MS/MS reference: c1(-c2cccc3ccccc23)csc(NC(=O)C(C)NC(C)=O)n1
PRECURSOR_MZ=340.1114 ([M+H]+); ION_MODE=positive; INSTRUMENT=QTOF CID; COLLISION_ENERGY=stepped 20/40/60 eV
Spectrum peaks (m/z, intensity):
**+++ (30-100%)** 227.0641
**++ (5-30%)** 141.0703, 152.0623, 184.0343, 185.0422, 229.0611, 340.1112
**+ (0-5%)** 86.0600, 167.0732, 168.0804, 200.0530, 322.1009
CCS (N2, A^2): 183.2
